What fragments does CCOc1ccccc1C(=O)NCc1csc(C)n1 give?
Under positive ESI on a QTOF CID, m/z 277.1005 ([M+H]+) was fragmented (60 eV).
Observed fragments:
77.0393 / 18% C6H5+; 91.0548 / 9% C7H7+; 93.0340 / 50% C6H5O+; 93.0704 / 3% C7H9+; 103.0549 / 19% C8H7+;
121.0298 / 100% C7H5O2+; 121.0660 / 5% C8H9O+; 131.0500 / 18% C9H7O+
CCS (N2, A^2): 162.7
